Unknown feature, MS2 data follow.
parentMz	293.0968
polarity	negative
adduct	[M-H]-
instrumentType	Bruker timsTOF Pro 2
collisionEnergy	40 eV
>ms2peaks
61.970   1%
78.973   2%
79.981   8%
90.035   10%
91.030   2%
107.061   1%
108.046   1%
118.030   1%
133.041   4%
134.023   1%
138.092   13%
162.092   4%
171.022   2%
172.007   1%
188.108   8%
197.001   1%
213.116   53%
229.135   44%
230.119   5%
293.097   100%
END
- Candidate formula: C14H18N2O3S
- Deduced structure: C1CC2(C(=O)Nc3cccc(S(N)(=O)=O)c3)CCC1C2
- What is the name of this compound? N-(3-sulfamoylphenyl)bicyclo[2.2.1]heptane-1-carboxamide
